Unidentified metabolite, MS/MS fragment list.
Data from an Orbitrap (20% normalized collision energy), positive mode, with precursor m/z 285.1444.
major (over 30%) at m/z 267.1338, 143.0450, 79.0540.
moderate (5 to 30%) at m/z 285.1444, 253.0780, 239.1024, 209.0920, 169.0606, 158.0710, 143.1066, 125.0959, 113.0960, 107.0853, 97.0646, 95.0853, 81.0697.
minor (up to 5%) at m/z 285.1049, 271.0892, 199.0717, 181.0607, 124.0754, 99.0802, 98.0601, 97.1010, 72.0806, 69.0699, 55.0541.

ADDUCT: [M+H]+
NEUTRAL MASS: 284.1372
PRECURSOR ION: C13H21N2O5+
FRAGMENTS: 267.1338 C13H19N2O4+; 143.1066 C8H15O2+; 143.0450 C5H7N2O3+; 107.0853 C8H11+; 97.0646 C6H9O+; 95.0853 C7H11+; 81.0697 C6H9+; 79.0540 C6H7+
NEUTRAL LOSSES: H2O (water) to 267.1338
FORMULA: C13H20N2O5
RDBE: 5
GROUPS: amide, alcohol, methoxy
SMILES: COc1cc(C(=O)NC(CCO)C2CCOCC2)on1
NAME: N-[3-hydroxy-1-(oxan-4-yl)propyl]-3-methoxy-1,2-oxazole-5-carboxamide
